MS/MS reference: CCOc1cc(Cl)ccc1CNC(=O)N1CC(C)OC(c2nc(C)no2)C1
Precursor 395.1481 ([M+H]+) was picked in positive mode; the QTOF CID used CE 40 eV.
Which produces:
(169.0420,100) C9H10ClO+
(141.0106,49) C7H6ClO+
(125.0158,41) C7H6Cl+
(141.0472,20) C8H10Cl+
(105.0705,19) C8H9+
(134.0730,11)
(133.0655,11) C9H9O+
(210.0879,6) C9H12N3O3+
